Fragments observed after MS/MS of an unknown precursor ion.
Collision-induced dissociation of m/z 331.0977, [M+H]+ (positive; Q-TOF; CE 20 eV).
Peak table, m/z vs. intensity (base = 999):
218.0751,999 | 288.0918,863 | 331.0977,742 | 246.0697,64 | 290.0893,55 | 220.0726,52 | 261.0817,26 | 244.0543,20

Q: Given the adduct [M+H]+, what is the neutral mass? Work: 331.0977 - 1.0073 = 330.0904 Da.
Accurate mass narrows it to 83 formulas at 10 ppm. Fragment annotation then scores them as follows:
C8H13F3N6O5 +1.4 ppm, 97%
C14H14N6O2S +1.6 ppm, 97%
C9H9F3N10O -2.6 ppm, 97%
C19H11FN4O -3.8 ppm, 97%
Fragment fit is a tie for C14H14N6O2S and C8H13F3N6O5. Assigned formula C14H14N6O2S (+1.6 ppm, RDBE 11).
Here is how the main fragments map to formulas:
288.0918 C13H14N5OS+, loss of isocyanic acid (CHNO)
218.0751 C11H12N3S+, loss of C3H3N3O2
Observed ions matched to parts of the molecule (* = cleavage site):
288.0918 *c1noc(C2CCCN2c2ncnc3sc(C)cc23)n1
218.0751 *C1CCCN1c1ncnc2sc(C)cc12
Verdict: Cc1cc2c(N3CCCC3c3nc(C(N)=O)no3)ncnc2s1 (formula C14H14N6O2S).
Stereochemistry: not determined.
